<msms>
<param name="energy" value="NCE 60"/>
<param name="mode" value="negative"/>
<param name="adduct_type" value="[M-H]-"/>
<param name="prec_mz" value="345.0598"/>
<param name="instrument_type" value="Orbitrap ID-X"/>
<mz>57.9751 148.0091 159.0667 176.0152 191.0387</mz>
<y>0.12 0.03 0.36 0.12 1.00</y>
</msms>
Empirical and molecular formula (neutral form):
C14H14N6OS2
Anyone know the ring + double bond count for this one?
11
Inferred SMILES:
CC(=O)Nc1nc(CSc2nnc(-c3ccncc3)n2C)cs1
